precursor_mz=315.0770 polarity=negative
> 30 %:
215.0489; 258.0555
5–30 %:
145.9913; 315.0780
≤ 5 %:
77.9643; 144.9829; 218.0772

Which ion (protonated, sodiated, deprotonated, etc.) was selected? [M-H]-
Possible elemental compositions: C11H16N4O5S (+0.4 ppm), C12H22Cl2O5 (-0.5 ppm), C11H19ClF2N2O2S (+6.0 ppm); 70 CHNOPSFCl formulas within 10 ppm
Formula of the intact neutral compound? C11H16N4O5S
Top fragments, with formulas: 258.0555 C9H12N3O4S-; 215.0489 C8H11N2O3S-; 145.9913 C4H4NO3S-
Which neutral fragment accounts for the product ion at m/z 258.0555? C2H3NO
Suggested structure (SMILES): CNC(=O)N1CCN(S(=O)(=O)c2ccc(C(N)=O)o2)CC1
Instrument: Bruker timsTOF Pro 2
Energy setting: 20/40/60 eV combined
CCS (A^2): 161.7
